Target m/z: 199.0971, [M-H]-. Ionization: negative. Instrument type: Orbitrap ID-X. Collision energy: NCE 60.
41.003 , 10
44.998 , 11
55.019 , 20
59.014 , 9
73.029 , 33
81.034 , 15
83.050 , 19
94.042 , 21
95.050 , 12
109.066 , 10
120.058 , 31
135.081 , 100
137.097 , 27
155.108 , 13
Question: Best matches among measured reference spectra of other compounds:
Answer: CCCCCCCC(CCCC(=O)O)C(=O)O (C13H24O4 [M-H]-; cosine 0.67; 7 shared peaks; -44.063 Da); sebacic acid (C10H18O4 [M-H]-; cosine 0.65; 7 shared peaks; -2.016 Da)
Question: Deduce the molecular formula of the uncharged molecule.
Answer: C10H16O4
Question: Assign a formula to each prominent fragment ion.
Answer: 135.081 C9H11O-, 120.058 C8H8O-, 73.029 C3H5O2-
Question: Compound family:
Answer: Fatty Acyls / Fatty acids and conjugates
Question: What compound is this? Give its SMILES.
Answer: CC(CC=CCC(C)C(=O)O)C(=O)O
Question: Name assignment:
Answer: (E)-2,7-dimethyloct-4-enedioic acid
